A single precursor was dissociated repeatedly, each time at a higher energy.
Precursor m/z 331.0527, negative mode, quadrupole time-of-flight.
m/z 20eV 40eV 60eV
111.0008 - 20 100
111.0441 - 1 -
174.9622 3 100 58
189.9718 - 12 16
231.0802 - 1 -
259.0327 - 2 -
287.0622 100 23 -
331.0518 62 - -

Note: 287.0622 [C12H16ClN2O2S-] is the top peak at low CE, replaced by 111.0008 [C6H4Cl-] once the energy is high.
Precursor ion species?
[M-H]-
What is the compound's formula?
C13H17ClN2O4S
Best-matching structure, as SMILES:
CC(C(=O)O)N1CCN(S(=O)(=O)c2ccc(Cl)cc2)CC1
